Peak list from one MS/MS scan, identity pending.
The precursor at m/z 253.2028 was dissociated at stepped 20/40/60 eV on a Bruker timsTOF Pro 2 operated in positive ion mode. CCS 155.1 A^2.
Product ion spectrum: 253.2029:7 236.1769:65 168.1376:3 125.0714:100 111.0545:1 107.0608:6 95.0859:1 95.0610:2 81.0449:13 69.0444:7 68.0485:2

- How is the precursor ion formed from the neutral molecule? [M+H]+
- MONOISOTOPIC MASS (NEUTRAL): 252.1950
- Determine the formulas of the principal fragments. 236.1769 C13H22N3O+, 125.0714 C6H9N2O+, 81.0449 C4H5N2+
- Neutral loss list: H3N (ammonia) to 236.1769
- Predicted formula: C13H24N4O
- Report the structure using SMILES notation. NC1CCCCCN(CC(O)Cn2cccn2)C1
